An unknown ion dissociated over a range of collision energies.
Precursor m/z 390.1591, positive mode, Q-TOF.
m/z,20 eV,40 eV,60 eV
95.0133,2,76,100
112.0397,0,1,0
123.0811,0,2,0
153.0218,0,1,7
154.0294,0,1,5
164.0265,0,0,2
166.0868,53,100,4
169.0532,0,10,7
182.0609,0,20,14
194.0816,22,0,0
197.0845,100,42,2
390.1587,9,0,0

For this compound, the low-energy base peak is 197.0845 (C10H14ClN2+) and the high-energy base peak is 95.0133 (C5H3O2+).
- Ionization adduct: [M+H]+
- Which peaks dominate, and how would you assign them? 197.0845 C10H14ClN2+, 194.0816 C10H12NO3+, 169.0532 C8H10ClN2+, 166.0868 C9H12NO2+, 95.0133 C5H3O2+
- Formula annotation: C20H24ClN3O3
- 2D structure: CC(C)C(NC(=O)c1ccco1)C(=O)N1CCCN(C)c2ccc(Cl)cc21
